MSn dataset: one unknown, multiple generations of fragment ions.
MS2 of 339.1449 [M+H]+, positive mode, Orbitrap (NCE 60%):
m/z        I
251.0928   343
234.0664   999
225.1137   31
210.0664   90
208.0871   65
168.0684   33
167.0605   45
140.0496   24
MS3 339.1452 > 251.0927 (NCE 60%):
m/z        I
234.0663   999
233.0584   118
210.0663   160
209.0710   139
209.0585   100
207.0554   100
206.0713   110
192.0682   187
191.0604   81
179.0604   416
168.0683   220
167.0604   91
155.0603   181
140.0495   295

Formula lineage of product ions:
C18H19N4O3+ -(C4H8O2)-> C14H11N4O+
1. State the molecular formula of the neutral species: C18H18N4O3
2. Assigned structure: c12cc(NC(=O)C3(O)CCOC3)cnc1n(-c1ccccc1)nc2C
